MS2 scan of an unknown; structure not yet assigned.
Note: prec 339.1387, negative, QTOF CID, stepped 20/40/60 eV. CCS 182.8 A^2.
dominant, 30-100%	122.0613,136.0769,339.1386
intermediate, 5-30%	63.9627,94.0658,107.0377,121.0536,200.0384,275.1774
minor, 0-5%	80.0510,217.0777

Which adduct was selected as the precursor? [M-H]-
Based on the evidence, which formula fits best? C16H24N2O4S
Write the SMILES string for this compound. Cn1ccc(CS(=O)(=O)CC(=O)NCC2CCCCC2)cc1=O
